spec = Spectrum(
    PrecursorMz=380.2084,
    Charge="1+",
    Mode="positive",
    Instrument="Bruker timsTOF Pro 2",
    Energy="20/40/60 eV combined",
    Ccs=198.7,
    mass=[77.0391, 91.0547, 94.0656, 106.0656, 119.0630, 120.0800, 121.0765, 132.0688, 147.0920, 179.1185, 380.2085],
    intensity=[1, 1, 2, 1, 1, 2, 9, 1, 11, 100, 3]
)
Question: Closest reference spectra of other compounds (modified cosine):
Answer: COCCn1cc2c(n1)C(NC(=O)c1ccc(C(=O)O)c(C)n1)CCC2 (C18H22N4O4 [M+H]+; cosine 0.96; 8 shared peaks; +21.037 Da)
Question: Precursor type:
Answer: [M+H]+
Question: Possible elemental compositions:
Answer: C21H25N5O2 (+0.8 ppm), C16H25F4N5O (+4.2 ppm), C21H30FNO2S (+7.9 ppm); 43 CHNOPSFCl formulas within 10 ppm
Question: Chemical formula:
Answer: C21H25N5O2
Question: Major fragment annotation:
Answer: 179.1185 C10H15N2O+; 147.0920 C9H11N2+; 121.0765 C7H9N2+
Question: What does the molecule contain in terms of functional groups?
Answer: amide; methoxy; benzene ring; pyrazole
Question: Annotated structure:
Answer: COCCn1cc2c(n1)C(NC(=O)c1cnn(Cc3ccccc3)c1)CCC2
Question: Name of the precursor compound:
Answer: 1-benzyl-N-[2-(2-methoxyethyl)-4,5,6,7-tetrahydro-2H-indazol-7-yl]-1H-pyrazole-4-carboxamide
